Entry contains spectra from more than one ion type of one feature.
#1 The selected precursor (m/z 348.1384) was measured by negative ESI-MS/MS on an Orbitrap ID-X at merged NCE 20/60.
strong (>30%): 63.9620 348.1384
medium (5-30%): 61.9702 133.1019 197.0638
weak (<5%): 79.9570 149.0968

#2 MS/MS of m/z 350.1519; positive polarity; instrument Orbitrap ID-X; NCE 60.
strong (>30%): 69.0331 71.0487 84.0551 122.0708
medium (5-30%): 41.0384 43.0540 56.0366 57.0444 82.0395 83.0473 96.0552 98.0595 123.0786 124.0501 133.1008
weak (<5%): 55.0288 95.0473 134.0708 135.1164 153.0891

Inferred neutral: 349.1457 from 348.1384 as [M-H]-; 349.1446 from 350.1519 as [M+H]+
Q: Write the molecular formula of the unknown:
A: C17H23N3O3S
Q: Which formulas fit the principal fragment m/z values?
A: from the [M+H]+ precursor, 123.0786 C6H9N3+, 122.0708 C6H8N3+, 84.0551 C3H6N3+, 71.0487 C4H7O+, 69.0331 C4H5O+
Q: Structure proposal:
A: Cc1cc(C)c(C)c(S(=O)(=O)Nc2cnn(C3CCOC3)c2)c1C
